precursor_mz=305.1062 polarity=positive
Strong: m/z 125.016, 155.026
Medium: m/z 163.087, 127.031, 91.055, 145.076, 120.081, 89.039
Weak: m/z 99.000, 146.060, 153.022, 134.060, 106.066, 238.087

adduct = [M+H]+
neutral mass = 304.0979
formula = C16H17ClN2O2
precursor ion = C16H18ClN2O2+
smiles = C(N)(=O)c1cc(C)cc(NCc2cc(Cl)ccc2OC)c1
instrument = Bruker timsTOF Pro 2
collision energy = 40 eV
ccs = 168.6
